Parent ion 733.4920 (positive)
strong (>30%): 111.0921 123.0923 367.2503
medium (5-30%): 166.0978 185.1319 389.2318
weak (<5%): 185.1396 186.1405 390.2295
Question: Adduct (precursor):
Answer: [2M+H]+
Question: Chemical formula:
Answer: C22H30N4O
Question: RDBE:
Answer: 10
Question: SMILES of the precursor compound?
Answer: Cc1nn(C)c(C)c1CNC(=O)NC1CC2CCC(C)(C)c3cccc1c32
Question: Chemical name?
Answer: 1-(5,5-dimethyl-1,2,2a,3,4,5-hexahydroacenaphthylen-1-yl)-3-[(1,3,5-trimethyl-1H-pyrazol-4-yl)methyl]urea
Question: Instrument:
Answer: Bruker timsTOF Pro 2
Question: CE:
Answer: 60 eV
Question: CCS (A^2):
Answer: 279.7
